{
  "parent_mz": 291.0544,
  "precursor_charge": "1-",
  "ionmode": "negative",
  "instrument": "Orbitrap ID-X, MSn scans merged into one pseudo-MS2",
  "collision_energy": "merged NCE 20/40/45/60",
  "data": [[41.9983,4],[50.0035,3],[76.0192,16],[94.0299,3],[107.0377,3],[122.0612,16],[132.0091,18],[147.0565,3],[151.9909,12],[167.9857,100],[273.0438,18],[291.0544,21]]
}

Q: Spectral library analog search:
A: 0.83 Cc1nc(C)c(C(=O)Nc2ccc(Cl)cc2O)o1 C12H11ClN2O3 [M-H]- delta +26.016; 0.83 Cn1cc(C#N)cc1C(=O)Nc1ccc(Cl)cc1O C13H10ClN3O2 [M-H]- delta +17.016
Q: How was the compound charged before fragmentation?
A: [M-H]-
Q: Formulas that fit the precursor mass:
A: C14H13ClN2O3 (+0.7 ppm), C8H16F3N2O2PS (-1.9 ppm), C9H14Cl2N6O (+3.6 ppm); 29 CHNOPSFCl formulas within 5 ppm
Q: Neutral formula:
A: C14H13ClN2O3
Q: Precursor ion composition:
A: C14H12ClN2O3-
Q: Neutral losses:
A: H2O (water) to 273.0438
Q: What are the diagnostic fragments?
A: 41.9983 = cyanate
Q: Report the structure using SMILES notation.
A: CCc1cc(C(=O)Nc2ccc(Cl)cc2O)cc(=O)[nH]1
